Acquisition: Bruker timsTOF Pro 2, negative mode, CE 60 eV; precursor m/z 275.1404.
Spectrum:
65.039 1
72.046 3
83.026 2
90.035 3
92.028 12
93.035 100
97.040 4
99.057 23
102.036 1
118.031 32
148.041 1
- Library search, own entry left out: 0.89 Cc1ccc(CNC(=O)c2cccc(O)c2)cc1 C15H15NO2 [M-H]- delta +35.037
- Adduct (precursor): [M-H]-
- Formulas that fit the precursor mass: C15H20N2O3 (+1.0 ppm), C8H17FN8O2 (+6.6 ppm), C13H19F3N2O (+9.9 ppm); 14 CHNOPSFCl formulas within 10 ppm
- Which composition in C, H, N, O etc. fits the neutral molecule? C15H20N2O3
- What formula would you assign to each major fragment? 118.031 C7H4NO-, 99.057 C4H7N2O-, 93.035 C6H5O-
- Give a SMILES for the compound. CC1(C)CC(NC(=O)CNC(=O)c2ccc(O)cc2)C1
